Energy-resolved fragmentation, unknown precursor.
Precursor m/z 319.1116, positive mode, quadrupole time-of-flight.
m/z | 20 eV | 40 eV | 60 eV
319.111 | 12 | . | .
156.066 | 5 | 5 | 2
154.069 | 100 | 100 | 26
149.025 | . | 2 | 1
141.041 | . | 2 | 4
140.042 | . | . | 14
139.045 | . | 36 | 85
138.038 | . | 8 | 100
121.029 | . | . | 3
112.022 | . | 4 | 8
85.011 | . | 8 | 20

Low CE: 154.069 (C8H12NS+) most intense. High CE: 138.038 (C7H8NS+) most intense.
1. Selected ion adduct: [M+H]+
2. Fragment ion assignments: 154.069 C8H12NS+, 139.045 C7H9NS+, 138.038 C7H8NS+
3. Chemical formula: C16H18N2O3S
4. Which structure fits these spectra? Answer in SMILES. CC(C)c1nc(C(C)NC(=O)c2ccc(C(=O)O)cc2)cs1
